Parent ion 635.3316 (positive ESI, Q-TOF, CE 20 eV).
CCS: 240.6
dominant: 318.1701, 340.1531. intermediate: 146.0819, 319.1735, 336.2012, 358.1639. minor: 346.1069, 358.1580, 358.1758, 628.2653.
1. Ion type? [2M+H]+
2. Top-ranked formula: C18H23NO4
3. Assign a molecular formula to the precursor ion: C36H47N2O8+
4. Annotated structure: O=C(O)CC1CN(C(=O)CC2CCc3ccccc3C2)CCO1
